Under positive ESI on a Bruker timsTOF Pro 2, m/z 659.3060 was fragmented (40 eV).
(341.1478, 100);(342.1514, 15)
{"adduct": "[2M+Na]+", "formula": "C17H22N2O4", "fragments": "341.1478 C17H22N2NaO4+"}
